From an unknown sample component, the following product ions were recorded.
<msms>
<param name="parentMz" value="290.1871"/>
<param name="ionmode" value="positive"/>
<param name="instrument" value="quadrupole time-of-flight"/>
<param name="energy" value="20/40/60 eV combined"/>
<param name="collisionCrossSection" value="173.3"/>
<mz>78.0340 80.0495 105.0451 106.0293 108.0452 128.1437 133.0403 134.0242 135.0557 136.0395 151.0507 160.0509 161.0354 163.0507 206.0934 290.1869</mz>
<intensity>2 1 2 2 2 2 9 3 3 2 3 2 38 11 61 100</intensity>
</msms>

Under [M+H]+, neutral M equals 290.1871 - 1.0073 = 289.1798 Da.
10 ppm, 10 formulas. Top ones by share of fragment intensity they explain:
C9H23N9S +0.4 ppm, 46%
C16H23N3O2 +2.8 ppm, 99%
C11H24ClN7 +5.7 ppm, 11%
C9H20FN9O +8.1 ppm, 4%
C11H21F2N7 -9.8 ppm, 4%
Consensus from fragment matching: C16H23N3O2 (+2.8 ppm error, RDBE 7).
The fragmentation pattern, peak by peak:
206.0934 C10H12N3O2+, loss of C6H12
163.0507 C8H7N2O2+, loss of C8H17N
161.0354 C8H5N2O2+, loss of C8H19N
135.0557 C7H7N2O+, loss of C9H17NO
133.0403 C7H5N2O+, loss of C9H19NO
The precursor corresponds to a C16H23N3O2 species with structure C(C)C(CC)CN(CC)C(=O)c1cnc2onc(C)c2c1.
